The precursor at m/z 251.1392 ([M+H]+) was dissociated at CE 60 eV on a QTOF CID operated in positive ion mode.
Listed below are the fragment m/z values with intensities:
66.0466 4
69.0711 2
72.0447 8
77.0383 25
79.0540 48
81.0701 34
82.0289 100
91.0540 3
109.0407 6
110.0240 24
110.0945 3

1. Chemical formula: C13H18N2O3
2. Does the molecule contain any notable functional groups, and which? amide; morpholine
3. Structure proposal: Cc1cc(C(=O)N2CCOC3CCCCC32)on1
